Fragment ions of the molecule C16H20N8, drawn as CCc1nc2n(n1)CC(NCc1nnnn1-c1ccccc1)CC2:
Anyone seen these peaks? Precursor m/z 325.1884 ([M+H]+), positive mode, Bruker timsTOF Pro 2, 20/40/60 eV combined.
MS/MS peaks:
strong [over 30%]: 150.1031	179.1297
medium [5 to 30%]: 77.0388	119.0607	124.0872	131.0608	325.1889
weak [up to 5%]: 68.0498	82.0652	104.0496	148.0870	167.1293
CCS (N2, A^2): 175.3
